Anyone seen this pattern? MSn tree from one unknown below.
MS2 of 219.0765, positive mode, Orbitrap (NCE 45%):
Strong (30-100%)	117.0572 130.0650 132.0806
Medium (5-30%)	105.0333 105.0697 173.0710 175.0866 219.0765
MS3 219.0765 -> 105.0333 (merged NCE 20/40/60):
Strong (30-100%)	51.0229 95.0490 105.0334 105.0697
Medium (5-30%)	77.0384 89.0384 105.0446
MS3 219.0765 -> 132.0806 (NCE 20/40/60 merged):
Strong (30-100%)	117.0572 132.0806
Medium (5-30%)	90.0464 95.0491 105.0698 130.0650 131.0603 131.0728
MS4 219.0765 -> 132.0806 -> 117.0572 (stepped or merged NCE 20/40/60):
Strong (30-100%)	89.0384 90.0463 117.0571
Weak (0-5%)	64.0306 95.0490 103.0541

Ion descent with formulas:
C11H11N2O3+ -(C4H6N2O2)-> C7H5O+
ADDUCT: [M+H]+
FORMULA: C11H10N2O3
SMILES: Cc1c[nH]c(=O)n1-c1ccc(C(=O)O)cc1
